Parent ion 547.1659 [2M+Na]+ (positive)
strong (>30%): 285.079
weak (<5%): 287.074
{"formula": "C12H14N4OS", "precursor_ion": "C24H28N8NaO2S2+", "fragments": "285.079 C12H14N4NaOS+", "instrument": "Bruker timsTOF Pro 2", "collision_energy": "20 eV", "ccs": "240.2"}
